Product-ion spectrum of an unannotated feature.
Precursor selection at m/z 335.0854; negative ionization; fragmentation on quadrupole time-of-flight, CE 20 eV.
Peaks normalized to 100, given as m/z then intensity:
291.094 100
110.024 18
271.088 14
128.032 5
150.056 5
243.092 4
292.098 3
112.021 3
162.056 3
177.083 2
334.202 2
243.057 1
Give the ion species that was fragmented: [M-H]-
Molecular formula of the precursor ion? C16H13F2N2O4-
From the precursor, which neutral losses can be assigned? CO2 (carbon dioxide) to 291.094
Candidate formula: C16H14F2N2O4
Functional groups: carboxylic acid; amide; aniline nitrogen; benzene ring; pyrrolidine; furan; aryl fluoride
2D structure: O=C(O)c1ccc(C(=O)NC2CCN(c3c(F)cccc3F)C2)o1
